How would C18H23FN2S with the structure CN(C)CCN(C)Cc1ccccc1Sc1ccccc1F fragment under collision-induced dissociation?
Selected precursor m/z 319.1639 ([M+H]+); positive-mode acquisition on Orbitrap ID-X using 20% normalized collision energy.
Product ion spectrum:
over 30%: [72.081 [C4H10N+] 274.106 [C16H17FNS+] 319.164 [C18H24FN2S+]]
5 to 30%: [217.048 [C13H10FS+]]
up to 5%: [215.033 [C13H8FS+]]
